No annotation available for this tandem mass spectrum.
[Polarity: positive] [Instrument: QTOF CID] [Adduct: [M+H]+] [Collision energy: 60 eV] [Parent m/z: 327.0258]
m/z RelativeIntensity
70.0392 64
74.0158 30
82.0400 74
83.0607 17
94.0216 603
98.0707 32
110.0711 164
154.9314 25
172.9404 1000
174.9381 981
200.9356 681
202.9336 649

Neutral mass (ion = [M+H]+): 327.0258 - 1.0073 = 326.0185 Da.
Elemental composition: C12H12BrFN4O, +2.1 ppm, RDBE 8.
The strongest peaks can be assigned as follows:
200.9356 C7H3BrFO+, loss of C5H10N4
172.9404 C6H3BrF+, loss of C6H10N4O
110.0711 C5H8N3+, loss of C7H5BrFNO
94.0216 C6H3F+, loss of C6H10BrN4O
82.0400 C3H4N3+, loss of C9H9BrFNO
Pretty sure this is CCn1cnnc1CNC(=O)c1cc(Br)ccc1F - formula checks out as C12H12BrFN4O.
